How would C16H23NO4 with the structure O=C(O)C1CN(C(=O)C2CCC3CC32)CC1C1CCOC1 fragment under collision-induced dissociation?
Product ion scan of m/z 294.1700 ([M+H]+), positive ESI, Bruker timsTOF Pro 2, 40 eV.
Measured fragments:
**over 30%** 79.0549 / 81.0705
**5 to 30%** 77.0399 / 93.0706 / 95.0869 / 97.0659 / 109.0651 / 120.0819 / 124.0767 / 140.1082 / 168.1023 / 186.1134
CCS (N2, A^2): 233.9
